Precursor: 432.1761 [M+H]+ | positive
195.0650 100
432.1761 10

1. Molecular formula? C21H25N3O7
2. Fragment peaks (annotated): 195.0650 C10H11O4+
3. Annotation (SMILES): COc1cc(C(=O)Nc2cc(C(=O)N3CCOCC3)cn(C)c2=O)cc(OC)c1OC
4. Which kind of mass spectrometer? Orbitrap ID-X
5. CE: 15% (normalized)
